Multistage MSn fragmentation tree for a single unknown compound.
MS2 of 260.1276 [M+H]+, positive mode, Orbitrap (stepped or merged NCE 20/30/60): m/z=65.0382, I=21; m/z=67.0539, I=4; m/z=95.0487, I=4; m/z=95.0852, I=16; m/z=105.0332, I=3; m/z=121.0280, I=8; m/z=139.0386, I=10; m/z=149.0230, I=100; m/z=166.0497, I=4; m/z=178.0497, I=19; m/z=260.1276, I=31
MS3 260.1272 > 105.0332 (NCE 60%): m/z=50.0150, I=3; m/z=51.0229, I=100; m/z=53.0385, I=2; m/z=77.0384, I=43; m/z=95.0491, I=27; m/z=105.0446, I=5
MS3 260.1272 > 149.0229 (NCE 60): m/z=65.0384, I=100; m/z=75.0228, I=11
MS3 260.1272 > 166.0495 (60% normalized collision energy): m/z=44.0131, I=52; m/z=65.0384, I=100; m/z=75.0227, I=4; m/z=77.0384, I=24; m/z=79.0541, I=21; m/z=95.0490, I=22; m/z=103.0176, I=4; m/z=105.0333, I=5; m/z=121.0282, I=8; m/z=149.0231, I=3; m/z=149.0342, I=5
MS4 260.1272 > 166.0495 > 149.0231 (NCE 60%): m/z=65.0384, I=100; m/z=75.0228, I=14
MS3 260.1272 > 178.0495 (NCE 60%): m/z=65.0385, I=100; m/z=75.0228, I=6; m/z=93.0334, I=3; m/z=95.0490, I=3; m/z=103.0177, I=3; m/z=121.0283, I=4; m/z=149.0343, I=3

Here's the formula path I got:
C15H18NO3+ -(C8H13NO2)-> C7H5O+
C15H18NO3+ -(C7H13N)-> C8H5O3+
C15H18NO3+ -(C7H10)-> C8H8NO3+ -(H3N)-> C8H5O3+
C15H18NO3+ -(C6H10)-> C9H8NO3+
Composition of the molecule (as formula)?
C15H17NO3
Candidate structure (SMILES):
CC1(C)C2CN(C(=O)c3ccc(C(=O)O)cc3)CC21
